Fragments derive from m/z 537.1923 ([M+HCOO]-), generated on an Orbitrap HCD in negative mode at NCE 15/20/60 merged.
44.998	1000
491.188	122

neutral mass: 492.1944
formula: C25H28N6O3S
fragments: 491.188 C25H27N6O3S-
smiles: N1(c2nc3ncn(CC(=O)N4CCc5ccccc5C4)c(=O)c3s2)CCCC(C(=O)NC2CC2)C1
